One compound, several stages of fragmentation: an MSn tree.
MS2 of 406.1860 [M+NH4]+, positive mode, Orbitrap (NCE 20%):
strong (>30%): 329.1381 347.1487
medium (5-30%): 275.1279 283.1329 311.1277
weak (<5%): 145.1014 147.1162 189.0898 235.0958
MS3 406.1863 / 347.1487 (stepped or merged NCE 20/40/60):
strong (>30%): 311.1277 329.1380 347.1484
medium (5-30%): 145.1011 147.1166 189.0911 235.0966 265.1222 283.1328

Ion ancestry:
C21H28NO7+, minus C2H5NO gives C19H23O6+
1. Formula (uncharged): C21H24O7
2. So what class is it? Organoheterocyclic compounds / Naphthopyrans
3. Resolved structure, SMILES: CC(=O)OC1CC2C(=O)OC(c3ccoc3)CC2(C)C2CC3CC(C(=O)O3)C12
4. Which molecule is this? 8-epidiosbulbin E acetate
5. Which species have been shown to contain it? Dioscorea bulbifera
